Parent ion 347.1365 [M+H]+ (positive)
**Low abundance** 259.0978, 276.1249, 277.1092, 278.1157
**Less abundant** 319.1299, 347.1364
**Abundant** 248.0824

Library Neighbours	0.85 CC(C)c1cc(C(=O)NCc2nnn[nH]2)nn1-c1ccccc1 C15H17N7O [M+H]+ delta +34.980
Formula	C17H14N8O
Smiles	O=C(NCc1nnn[nH]1)c1cn(-c2ccccc2)nc1-c1cccnc1
Name	1-phenyl-3-(pyridin-3-yl)-N-[(1H-1,2,3,4-tetrazol-5-yl)methyl]-1H-pyrazole-4-carboxamide
Instrument	Bruker timsTOF Pro 2
Collision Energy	20 eV
Ccs	188.2
